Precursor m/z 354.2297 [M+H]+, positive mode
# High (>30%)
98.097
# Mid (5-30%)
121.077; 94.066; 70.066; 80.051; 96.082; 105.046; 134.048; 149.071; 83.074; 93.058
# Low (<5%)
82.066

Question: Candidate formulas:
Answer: C20H27N5O (+2.4 ppm), C19H32ClN3O (-2.7 ppm), C16H32FNO6 (+3.0 ppm), C19H31NO5 (+6.2 ppm); 21 CHNOPSFCl formulas within 10 ppm
Question: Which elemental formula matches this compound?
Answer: C20H27N5O
Question: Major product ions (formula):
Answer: 121.077 C7H9N2+, 98.097 C6H12N+, 94.066 C6H8N+, 80.051 C5H6N+, 70.066 C4H8N+
Question: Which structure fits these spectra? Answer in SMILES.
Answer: CN1CCC(Nc2ccccc2NC(=O)C2CC2c2cnn(C)c2)CC1
Question: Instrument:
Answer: Bruker timsTOF Pro 2
Question: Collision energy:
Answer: 60 eV
Question: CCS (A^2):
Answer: 190.9
